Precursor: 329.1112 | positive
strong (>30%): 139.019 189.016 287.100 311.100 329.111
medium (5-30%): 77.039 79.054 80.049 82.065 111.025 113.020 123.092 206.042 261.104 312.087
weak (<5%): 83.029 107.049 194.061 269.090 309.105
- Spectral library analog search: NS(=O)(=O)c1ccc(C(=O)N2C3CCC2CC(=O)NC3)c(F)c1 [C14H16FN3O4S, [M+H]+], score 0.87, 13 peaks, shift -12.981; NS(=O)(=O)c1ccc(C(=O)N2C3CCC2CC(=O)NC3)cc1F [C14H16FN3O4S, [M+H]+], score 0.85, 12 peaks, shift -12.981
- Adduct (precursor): [M+H]+
- Molecular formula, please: C15H15F3N2O3
- Major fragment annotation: 312.087 C15H13F3NO3+, 311.100 C15H14F3N2O2+, 287.100 C13H14F3N2O2+, 189.016 C8H4F3O2+, 139.019 C7H4FO2+
- Which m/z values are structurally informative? 77.039 = phenyl
- Structure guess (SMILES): O=C1CC2CCC(CN1)N2C(=O)c1cc(OC(F)F)ccc1F
- Instrument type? Bruker timsTOF Pro 2
- Energy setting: stepped 20/40/60 eV
- CCS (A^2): 169.8
